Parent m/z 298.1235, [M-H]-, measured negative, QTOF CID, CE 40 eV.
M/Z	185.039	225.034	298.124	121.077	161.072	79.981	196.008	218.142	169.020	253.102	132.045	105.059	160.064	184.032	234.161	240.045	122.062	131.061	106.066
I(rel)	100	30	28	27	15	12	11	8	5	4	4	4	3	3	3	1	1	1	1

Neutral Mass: 299.1304
Precursor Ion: C13H20N3O3S-
Fragments: 225.034 C9H9N2O3S-; 196.008 C8H6NO3S-; 185.039 C7H9N2O2S-; 161.072 C9H9N2O-; 79.981 H2NO2S-
Formula: C13H21N3O3S
Groups: amide, primary amine, sulfonamide, benzene ring
Smiles: Cc1cc(NC(=O)C(N)C(C)(C)C)cc(S(N)(=O)=O)c1
Name: (2S)-2-amino-3,3-dimethyl-N-(3-methyl-5-sulfamoylphenyl)butanamide
